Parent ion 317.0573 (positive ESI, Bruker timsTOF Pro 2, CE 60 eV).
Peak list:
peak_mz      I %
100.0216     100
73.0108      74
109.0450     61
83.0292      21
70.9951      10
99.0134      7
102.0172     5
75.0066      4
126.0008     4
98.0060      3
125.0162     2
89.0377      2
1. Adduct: [M+H]+
2. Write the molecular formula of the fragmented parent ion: C13H12F3N2O2S+
3. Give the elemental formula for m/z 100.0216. C4H6NS+
4. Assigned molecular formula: C13H11F3N2O2S
5. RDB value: 8
6. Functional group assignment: amide, benzene ring, thiazole, trifluoromethyl
7. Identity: 4-methyl-N-{[2-(trifluoromethoxy)phenyl]methyl}-1,3-thiazole-5-carboxamide
8. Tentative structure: Cc1ncsc1C(=O)NCc1ccccc1OC(F)(F)F
